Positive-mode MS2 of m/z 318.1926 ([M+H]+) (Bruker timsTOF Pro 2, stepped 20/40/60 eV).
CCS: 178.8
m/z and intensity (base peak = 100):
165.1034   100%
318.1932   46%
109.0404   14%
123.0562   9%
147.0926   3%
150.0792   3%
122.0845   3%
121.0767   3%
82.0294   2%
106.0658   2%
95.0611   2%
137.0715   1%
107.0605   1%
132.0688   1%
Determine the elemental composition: C16H23N5O2. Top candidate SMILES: Cc1noc(C2CCN(C(=O)c3cn(C)nc3C(C)(C)C)C2)n1. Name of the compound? 5-[1-(3-tert-butyl-1-methyl-1H-pyrazole-4-carbonyl)pyrrolidin-3-yl]-3-methyl-1,2,4-oxadiazole.
